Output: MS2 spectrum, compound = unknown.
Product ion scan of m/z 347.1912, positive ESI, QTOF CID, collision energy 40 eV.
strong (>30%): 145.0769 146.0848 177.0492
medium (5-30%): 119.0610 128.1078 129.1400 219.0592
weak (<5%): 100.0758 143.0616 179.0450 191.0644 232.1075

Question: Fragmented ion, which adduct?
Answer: [M+H]+
Question: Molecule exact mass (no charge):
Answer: 346.1827
Question: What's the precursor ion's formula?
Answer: C18H27N4OS+
Question: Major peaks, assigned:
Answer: 219.0592 C11H11N2OS+; 177.0492 C9H9N2S+; 146.0848 C9H10N2+; 145.0769 C9H9N2+; 129.1400 C7H17N2+
Question: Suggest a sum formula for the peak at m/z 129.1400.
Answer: C7H17N2+
Question: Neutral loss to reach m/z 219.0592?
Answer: C7H16N2
Question: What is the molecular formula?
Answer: C18H26N4OS
Question: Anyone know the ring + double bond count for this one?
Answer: 8
Question: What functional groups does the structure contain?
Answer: amide; tertiary amine; thioether; benzene ring; imidazole
Question: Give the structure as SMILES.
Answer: CCN1CCCN(C(=O)CSC(C)c2nc3ccccc3[nH]2)CC1
